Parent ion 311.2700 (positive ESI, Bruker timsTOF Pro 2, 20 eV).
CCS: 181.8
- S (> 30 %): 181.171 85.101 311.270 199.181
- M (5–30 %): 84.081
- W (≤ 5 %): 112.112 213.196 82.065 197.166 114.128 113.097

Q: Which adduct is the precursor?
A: [M+H]+
Q: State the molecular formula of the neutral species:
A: C18H34N2O2
Q: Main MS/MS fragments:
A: 199.181 C11H23N2O+, 181.171 C11H21N2+, 85.101 C6H13+
Q: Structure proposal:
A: CC(C)CCC(=O)NCC1CCN(C(=O)C(C)(C)C(C)C)C1
